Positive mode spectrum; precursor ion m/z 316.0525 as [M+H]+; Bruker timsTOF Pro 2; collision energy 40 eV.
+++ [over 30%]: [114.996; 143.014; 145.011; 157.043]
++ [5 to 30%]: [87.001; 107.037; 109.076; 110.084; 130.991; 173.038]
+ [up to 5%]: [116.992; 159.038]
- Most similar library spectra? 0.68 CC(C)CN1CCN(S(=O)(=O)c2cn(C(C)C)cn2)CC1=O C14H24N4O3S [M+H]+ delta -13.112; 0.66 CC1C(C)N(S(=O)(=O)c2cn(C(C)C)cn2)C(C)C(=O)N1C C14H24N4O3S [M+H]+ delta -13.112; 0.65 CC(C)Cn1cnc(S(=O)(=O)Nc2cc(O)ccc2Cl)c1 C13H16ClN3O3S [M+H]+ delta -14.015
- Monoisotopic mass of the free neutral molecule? 315.0444
- Formula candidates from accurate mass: C12H11ClF5NO (+0.9 ppm), C12H14ClN3O3S (+2.5 ppm), C11H11F2N5S2 (+9.0 ppm); 70 CHNOPSFCl formulas within 10 ppm
- Composition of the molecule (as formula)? C12H14ClN3O3S
- Identify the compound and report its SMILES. CC(C)n1cnc(S(=O)(=O)Nc2c(O)cccc2Cl)c1
- Structure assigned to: N-(2-chloro-6-hydroxyphenyl)-1-(propan-2-yl)-1H-imidazole-4-sulfonamide
